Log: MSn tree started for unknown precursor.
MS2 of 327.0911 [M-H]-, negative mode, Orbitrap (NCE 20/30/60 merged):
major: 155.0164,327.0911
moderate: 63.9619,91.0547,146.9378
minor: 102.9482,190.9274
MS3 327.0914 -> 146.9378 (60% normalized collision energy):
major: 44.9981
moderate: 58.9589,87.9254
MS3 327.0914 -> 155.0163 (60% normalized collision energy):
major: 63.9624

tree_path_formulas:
C16H15N4O2S- -(C9H8N4)-> C7H7O2S-
What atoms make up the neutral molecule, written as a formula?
C16H16N4O2S
Enter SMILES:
Cc1ccc(S(=O)(=O)Nn2nnc(-c3ccccc3)c2C)cc1
